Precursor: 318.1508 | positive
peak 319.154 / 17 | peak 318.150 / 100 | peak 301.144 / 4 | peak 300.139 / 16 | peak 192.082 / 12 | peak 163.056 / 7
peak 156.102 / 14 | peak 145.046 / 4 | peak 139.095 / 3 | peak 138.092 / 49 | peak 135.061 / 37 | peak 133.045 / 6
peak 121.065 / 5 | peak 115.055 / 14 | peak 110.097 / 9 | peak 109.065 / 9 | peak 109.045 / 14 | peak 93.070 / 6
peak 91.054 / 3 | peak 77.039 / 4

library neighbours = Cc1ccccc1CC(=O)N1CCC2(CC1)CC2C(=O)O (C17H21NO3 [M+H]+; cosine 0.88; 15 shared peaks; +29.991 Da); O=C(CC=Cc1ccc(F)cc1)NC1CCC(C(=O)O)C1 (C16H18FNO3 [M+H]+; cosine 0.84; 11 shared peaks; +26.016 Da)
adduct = [M+H]+
formula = C18H20FNO3
fragments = 300.139 C18H19FNO2+; 156.102 C8H14NO2+; 138.092 C8H12NO+; 135.061 C9H8F+; 109.045 C7H6F+
diagnostic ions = 109.045 = fluorobenzyl
smiles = O=C(O)C1CC12CCN(C(=O)CC=Cc1ccc(F)cc1)CC2
name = 6-[4-(4-fluorophenyl)but-3-enoyl]-6-azaspiro[2.5]octane-1-carboxylic acid
instrument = Bruker timsTOF Pro 2
collision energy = stepped 20/40/60 eV
ccs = 180.9
